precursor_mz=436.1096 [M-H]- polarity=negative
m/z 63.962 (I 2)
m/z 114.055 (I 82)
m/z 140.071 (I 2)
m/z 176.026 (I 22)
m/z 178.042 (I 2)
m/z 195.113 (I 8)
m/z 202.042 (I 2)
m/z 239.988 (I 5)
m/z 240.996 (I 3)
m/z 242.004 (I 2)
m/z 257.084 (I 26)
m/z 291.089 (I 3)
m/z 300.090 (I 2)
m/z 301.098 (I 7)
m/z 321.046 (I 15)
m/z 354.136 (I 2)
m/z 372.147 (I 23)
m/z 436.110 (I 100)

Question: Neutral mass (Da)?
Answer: 437.1176
Question: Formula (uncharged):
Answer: C20H24ClN3O4S
Question: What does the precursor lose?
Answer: O2S (sulfur dioxide) to 372.147
Question: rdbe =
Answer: 10
Question: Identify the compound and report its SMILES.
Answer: CC1=C(c2cccc(Cl)c2)S(=O)(=O)N=C1N1CCC(NC(=O)C2CCCO2)CC1
Question: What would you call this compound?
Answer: N-{1-[5-(3-CHLOROPHENYL)-4-METHYL-1,1-DIOXIDO-3-ISOTHIAZOLYL]-4-PIPERIDINYL}TETRAHYDRO-2-FURANCARBOXAMIDE
Question: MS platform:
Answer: Orbitrap ID-X
Question: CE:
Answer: NCE 20
